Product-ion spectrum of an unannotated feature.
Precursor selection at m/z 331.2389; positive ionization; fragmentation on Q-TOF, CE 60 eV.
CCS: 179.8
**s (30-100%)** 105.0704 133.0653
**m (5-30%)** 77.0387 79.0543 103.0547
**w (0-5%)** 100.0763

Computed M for [M+H]+: 331.2389 - 1.0073 = 330.2316
Formula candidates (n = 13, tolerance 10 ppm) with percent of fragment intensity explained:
C20H30N2O2 +2.7 ppm, 100%
C15H28F2N6 -8.3 ppm, 93%
C25H30 -9.5 ppm, 82%
C20H30N2O2 was retained as the molecular formula: +2.7 ppm, RDBE 7, best fragment agreement.
Diagnostic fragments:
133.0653 C9H9O+, loss of C11H22N2O
105.0704 C8H9+, loss of C12H22N2O2
103.0547 C8H7+, loss of C12H24N2O2
79.0543 C6H7+, loss of C14H24N2O2
77.0387 C6H5+, loss of C14H26N2O2; phenyl
Structure: Cc1cccc(C(=O)N2CCC(CCN3CCOCC3)CC2)c1C (C20H30N2O2).
